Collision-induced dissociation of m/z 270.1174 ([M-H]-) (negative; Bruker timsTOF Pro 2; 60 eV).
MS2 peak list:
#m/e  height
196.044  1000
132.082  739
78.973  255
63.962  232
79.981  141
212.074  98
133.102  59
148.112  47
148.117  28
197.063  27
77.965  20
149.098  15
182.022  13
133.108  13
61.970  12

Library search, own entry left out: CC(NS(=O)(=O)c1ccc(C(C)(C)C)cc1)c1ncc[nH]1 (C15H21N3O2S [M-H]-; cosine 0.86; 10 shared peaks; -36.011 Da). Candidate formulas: C13H21NO3S (+1.7 ppm), C13H19ClFN3 (-1.8 ppm), C11H23F2NS2 (+2.5 ppm); 16 CHNOPSFCl formulas within 10 ppm. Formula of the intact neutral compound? C13H21NO3S. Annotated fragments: 212.074 C10H14NO2S-; 196.044 C9H10NO2S-; 79.981 H2NO2S-; 78.973 HNO2S-; 63.962 O2S-. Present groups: alcohol, sulfonamide, benzene ring. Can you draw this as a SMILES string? O=S(=O)(NCC(C)O)c1ccc(C(C)(C)C)cc1.
